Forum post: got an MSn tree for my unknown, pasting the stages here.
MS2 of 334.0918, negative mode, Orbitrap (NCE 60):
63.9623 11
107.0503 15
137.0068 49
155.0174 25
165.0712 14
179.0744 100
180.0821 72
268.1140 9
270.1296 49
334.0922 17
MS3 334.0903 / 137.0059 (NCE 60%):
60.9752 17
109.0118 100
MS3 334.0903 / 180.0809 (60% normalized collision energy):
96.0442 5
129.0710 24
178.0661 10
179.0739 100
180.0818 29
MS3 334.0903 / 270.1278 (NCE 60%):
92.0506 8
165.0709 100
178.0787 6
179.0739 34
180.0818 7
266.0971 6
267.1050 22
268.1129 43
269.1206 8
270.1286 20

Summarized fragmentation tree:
C20H16NO2S-, minus C13H11NO gives C7H5OS-
C20H16NO2S-, minus C7H6O2S gives C13H10N-
ADDUCT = [M-H]-
FORMULA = C20H17NO2S
SMILES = c1(C)ccccc1S(=O)(=O)Nc1ccc2c(c1)Cc1ccccc1-2
